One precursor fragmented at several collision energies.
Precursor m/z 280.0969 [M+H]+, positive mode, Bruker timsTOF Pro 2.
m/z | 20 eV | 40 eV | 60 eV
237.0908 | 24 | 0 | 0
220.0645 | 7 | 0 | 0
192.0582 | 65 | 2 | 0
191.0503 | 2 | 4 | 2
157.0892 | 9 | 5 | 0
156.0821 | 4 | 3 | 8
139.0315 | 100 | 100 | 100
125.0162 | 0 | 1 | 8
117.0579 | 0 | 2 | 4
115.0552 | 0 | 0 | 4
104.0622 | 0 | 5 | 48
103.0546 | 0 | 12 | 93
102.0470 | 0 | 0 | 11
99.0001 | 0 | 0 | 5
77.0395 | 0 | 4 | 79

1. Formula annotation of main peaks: 237.0908 C11H14ClN4+, 139.0315 C8H8Cl+, 104.0622 C8H8+, 103.0546 C8H7+, 102.0470 C8H6+, 77.0395 C6H5+
2. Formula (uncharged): C12H14ClN5O
3. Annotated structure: Cc1cc(Cl)ccc1Cn1cc(CNC(N)=O)nn1
